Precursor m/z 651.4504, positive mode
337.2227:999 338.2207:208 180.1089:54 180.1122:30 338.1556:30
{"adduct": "[2M+Na]+", "formula": "C15H30N4O3", "rdbe": "3", "smiles": "C(=O)(NCC(CCC)OCC)N1CCC(NC(=O)NC)CC1", "instrument": "Bruker timsTOF Pro 2", "collision_energy": "stepped 20/40/60 eV", "ccs": "249.5"}
